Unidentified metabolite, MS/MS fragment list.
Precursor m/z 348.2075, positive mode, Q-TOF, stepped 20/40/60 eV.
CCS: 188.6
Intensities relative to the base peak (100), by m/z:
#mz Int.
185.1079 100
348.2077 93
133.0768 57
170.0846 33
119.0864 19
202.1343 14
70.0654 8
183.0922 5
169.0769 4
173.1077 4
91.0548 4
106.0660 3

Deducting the [M+H]+ adduct from the precursor gives 348.2075 - 1.0073 = 347.2002 Da.
There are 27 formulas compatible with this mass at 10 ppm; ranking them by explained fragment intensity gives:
C22H25N3O +1.3 ppm, 100%
C19H26FN3O2 -2.0 ppm, 100%
C15H22FN9 +5.8 ppm, 100%
C19H29N3OS -8.4 ppm, 100%
C12H23F2N9O +2.5 ppm, 98%
Coverage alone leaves C22H25N3O and C15H22FN9 tied. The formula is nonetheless C22H25N3O (+1.3 ppm, RDBE 12).
Main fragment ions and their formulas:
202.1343 C12H16N3+, loss of C10H10O
185.1079 C12H13N2+, loss of C10H13NO
170.0846 C11H10N2+, loss of C11H16NO
133.0768 C8H9N2+, loss of C14H17NO
119.0864 C9H11+, loss of C13H15N3O
Bond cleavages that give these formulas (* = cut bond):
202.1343 *N1CCCC1c1nc2cc(C)ccc2[nH]1
185.1079 *CCCC(*)c1nc2cc(C)ccc2[nH]1
170.0846 *CCC(*)c1nc2cc(C)ccc2[nH]1
133.0768 *c1nc2cc(C)ccc2[nH]1
Name: 2-(2,5-dimethylphenyl)-1-[2-(5-methyl-1H-1,3-benzodiazol-2-yl)pyrrolidin-1-yl]ethan-1-one; Formula: C22H25N3O; SMILES: Cc1ccc(C)c(CC(=O)N2CCCC2c2nc3cc(C)ccc3[nH]2)c1
Stereochemistry: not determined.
